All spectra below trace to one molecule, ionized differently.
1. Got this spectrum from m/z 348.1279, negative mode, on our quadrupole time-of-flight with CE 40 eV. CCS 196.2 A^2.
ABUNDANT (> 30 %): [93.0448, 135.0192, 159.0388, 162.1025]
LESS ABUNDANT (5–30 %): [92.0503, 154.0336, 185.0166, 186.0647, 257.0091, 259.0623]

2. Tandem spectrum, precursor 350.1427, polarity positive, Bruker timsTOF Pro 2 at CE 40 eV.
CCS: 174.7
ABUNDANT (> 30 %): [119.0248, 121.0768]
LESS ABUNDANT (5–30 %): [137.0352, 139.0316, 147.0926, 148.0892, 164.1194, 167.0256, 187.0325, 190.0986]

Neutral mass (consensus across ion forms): 349.1352 from 348.1279 as [M-H]-, 349.1354 from 350.1427 as [M+H]+
formula	C16H17F2N5O2
fragments	from the [M-H]- precursor, 185.0166 C7H3F2N2O2-, 162.1025 C9H12N3-, 159.0388 C6H5F2N2O-, 135.0192 C6H3N2O2-, 93.0448 C5H5N2-
smiles	C1CN(C(=O)Nc2ccc(OC(F)F)nc2)CCN1c1ccccn1
